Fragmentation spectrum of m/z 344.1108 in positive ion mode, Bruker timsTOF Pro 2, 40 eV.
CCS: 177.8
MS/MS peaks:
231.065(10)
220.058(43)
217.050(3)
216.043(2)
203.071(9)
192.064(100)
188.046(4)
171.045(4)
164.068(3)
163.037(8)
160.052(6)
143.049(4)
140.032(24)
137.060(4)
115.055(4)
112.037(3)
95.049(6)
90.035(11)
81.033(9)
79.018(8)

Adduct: [M+H]+
Neutral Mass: 343.1031
Precursor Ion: C16H17F3NO4+
Formula: C16H16F3NO4
Rdbe: 8
Smiles: COc1ccccc1OCc1ccc(C(=O)N(C)CC(F)(F)F)o1
